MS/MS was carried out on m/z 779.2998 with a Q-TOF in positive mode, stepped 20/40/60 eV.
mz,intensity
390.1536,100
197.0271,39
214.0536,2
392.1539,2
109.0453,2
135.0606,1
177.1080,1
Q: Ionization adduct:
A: [2M+H]+
Q: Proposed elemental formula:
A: C21H24FNO3S
Q: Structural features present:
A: amide, sulfone, benzene ring, pyrrolidine, aryl fluoride
Q: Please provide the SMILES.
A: Cc1ccc(S(C)(=O)=O)cc1C(=O)N1CCCC1(C)Cc1ccccc1F
